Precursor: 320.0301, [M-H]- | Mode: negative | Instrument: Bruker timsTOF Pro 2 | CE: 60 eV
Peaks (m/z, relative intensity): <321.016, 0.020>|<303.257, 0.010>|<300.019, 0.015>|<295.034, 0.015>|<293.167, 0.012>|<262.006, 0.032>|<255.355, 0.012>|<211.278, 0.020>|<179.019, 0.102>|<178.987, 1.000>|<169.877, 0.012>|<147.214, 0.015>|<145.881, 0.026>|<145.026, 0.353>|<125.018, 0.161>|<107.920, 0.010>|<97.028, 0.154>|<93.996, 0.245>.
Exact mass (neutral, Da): 321.0380
Looking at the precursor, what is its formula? C13H10ClF3NO3-
Which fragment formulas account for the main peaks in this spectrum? 179.019 C9H3F2NO-; 178.987 C7H3ClF3-; 145.026 C7H4F3-
Which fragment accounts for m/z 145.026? C7H4F3-
What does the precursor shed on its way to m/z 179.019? C4H7ClFO2
Identify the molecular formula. C13H11ClF3NO3
Unsaturation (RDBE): 7
Substructure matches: carboxylic acid, amide, benzene ring, trifluoromethyl, aryl chloride
Structure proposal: O=C(NC1CC(C(=O)O)C1)c1cc(Cl)cc(C(F)(F)F)c1
